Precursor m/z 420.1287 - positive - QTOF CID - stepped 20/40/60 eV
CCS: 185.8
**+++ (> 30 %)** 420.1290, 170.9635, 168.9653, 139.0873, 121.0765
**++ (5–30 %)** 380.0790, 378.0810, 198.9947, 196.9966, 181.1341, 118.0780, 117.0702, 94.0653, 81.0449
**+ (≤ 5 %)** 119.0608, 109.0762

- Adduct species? [M+H]+
- Neutral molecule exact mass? 419.1208
- Which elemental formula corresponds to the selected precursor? C20H27BrN3O2+
- Major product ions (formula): 378.0810 C17H21BrN3O2+, 196.9966 C9H10Br+, 168.9653 C7H6Br+, 139.0873 C7H11N2O+, 121.0765 C7H9N2+, 118.0780 C9H10+, 94.0653 C6H8N+, 81.0449 C4H5N2+
- Interpret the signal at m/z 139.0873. C7H11N2O+
- What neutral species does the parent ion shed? C3H6 (propene) to 378.0810
- Top-ranked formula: C20H26BrN3O2
- Rings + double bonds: 9
- Anyone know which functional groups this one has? amide, benzene ring, pyrazole, aryl bromide
- What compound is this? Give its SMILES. CC(Cc1ccc(Br)cc1)NC(=O)C1CCOC1c1cnn(C(C)C)c1
